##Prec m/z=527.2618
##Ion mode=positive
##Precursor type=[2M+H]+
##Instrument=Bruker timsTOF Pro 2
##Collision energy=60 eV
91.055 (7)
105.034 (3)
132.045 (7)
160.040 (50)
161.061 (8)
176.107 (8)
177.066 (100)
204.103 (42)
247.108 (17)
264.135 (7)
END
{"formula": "C13H17N3O3", "fragments": "204.103 C12H14NO2+, 177.066 C9H9N2O2+, 160.040 C9H6NO2+", "diagnostic_ions": "105.034 = benzoyl; 91.055 = benzyl/tropylium", "smiles": "NC(=O)NCc1ccc(C(=O)N2CCOCC2)cc1"}
